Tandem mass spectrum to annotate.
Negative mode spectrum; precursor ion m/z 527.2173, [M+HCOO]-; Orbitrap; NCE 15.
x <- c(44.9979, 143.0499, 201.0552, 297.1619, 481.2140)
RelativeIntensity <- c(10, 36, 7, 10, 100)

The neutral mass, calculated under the [M+HCOO]- assumption, is 527.2173 - 44.9982 = 482.2191 Da.
Even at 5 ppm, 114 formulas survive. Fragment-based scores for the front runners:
C23H32F6N2S +0.1 ppm, 38%
C20H32Cl2N10 +0.5 ppm, 38%
C30H30N2O4 -3.0 ppm, 94%
Of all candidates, C30H30N2O4 explains the product ions best (-3.0 ppm, RDBE 17).
Peak-by-peak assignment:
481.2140 C30H29N2O4-, loss of formic acid from the adduct (CH2O2)
143.0499 C10H7O-, loss of C21H24N2O5
It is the C30H30N2O4 compound drawn as O=C(COc1ccc2ccccc2c1)NC1CCCCC1NC(=O)COc1ccc2ccccc2c1.
